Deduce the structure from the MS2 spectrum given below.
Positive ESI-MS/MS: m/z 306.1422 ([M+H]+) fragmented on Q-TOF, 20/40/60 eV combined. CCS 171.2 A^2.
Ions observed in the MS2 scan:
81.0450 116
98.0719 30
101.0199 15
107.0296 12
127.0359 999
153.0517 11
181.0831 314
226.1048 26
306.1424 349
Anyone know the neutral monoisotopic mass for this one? 305.1340
Fragment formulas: 181.0831 C11H11F2+; 127.0359 C7H5F2+; 81.0450 C4H5N2+
Candidate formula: C16H17F2N3O
Degree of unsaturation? 9
Substructures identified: amide, benzene ring, imidazole, aryl fluoride
Compound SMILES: O=C(NCc1ncc[nH]1)C1(c2ccc(F)cc2F)CCCC1
